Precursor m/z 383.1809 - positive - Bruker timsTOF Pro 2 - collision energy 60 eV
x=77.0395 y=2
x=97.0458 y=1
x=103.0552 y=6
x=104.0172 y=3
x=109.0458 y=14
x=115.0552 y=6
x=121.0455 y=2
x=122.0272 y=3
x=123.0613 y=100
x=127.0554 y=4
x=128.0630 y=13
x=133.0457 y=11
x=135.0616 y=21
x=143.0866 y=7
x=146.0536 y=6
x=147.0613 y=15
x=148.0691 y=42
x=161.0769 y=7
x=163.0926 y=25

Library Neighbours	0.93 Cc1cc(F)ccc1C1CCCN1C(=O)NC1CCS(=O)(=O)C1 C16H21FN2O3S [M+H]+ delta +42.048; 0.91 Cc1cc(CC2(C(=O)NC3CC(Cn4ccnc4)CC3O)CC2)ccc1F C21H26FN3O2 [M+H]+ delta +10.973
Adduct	[M+H]+
Formula	C19H27FN2O3S
Smiles	Cc1cc(C(NC(=O)N2CCC(C)(C)S(=O)(=O)CC2)C2CC2)ccc1F
